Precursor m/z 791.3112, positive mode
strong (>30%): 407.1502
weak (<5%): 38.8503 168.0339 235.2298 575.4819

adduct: [2M+Na]+
formula: C20H24N4O2S
rdbe: 11
instrument: Bruker timsTOF Pro 2
collision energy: 20 eV
ccs: 276.4
